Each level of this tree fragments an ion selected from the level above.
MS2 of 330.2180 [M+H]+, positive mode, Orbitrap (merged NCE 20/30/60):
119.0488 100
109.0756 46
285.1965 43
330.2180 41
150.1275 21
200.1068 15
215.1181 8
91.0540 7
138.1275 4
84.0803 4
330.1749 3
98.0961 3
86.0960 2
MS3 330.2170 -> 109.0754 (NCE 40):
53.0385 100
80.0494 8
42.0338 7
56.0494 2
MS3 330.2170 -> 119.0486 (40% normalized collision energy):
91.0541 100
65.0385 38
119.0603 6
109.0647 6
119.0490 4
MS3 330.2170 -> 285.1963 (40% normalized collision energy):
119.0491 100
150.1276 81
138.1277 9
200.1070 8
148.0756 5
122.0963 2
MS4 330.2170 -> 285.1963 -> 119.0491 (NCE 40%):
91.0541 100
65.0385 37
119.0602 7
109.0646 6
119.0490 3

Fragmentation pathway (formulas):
C19H28N3O2+ -(C13H19NO2)-> C6H9N2+
C19H28N3O2+ -(C11H21N3O)-> C8H7O+
C19H28N3O2+ -(CH3NO)-> C18H25N2O+ -(C10H18N2)-> C8H7O+
FORMULA	C19H27N3O2
SMILES	Cc1ccc(C(=O)N2CCC(C(N)=O)(N3CCCCC3)CC2)cc1
NAME	1'-(4-methylbenzoyl)-1,4'-bipiperidine-4'-carboxamide
